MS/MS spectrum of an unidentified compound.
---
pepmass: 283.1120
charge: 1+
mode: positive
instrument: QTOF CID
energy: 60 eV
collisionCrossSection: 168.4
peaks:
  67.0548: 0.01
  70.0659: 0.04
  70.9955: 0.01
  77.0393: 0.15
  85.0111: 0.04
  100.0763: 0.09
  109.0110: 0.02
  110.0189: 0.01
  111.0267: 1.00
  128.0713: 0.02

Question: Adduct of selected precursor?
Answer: [M+H]+
Question: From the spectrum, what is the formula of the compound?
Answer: C13H18N2O3S
Question: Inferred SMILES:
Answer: Cc1ccsc1CNC(=O)CN1CCCC1C(=O)O
